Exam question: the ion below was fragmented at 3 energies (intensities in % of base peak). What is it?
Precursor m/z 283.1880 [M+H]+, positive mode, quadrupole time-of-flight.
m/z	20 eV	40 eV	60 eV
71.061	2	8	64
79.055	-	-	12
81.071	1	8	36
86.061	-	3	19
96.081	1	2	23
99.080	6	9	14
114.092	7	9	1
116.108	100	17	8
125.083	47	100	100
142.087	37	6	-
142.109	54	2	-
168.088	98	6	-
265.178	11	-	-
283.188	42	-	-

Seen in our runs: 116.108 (C6H14NO+) tops the low-energy scan, 125.083 (C5H9N4+) tops the high-energy scan.
fragments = 265.178 C12H21N6O+, 168.088 C6H10N5O+, 142.109 C5H12N5+, 142.087 C7H12NO2+, 125.083 C5H9N4+, 116.108 C6H14NO+, 99.080 C6H11O+, 96.081 C6H10N+
formula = C12H22N6O2
smiles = CN(C)c1nnc(CNC(=O)N2CCCC2(C)CO)[nH]1
